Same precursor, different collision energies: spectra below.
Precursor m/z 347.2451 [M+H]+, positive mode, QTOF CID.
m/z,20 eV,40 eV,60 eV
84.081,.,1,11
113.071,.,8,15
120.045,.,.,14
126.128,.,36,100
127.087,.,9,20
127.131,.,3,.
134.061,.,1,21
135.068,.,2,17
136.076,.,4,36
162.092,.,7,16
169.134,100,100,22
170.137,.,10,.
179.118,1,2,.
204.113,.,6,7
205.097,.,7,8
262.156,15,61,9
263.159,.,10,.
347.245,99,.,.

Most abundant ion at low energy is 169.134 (C9H17N2O+); at high energy it is 126.128 (C8H16N+).
Fragments: 262.156 C14H20N3O2+, 169.134 C9H17N2O+, 162.092 C10H12NO+, 136.076 C8H10NO+, 134.061 C8H8NO+, 127.087 C6H11N2O+, 126.128 C8H16N+, 120.045 C7H6NO+
Formula: C19H30N4O2
Smiles: CC(CN1CCCCC1)NC(=O)N1CCN(c2cccc(O)c2)CC1
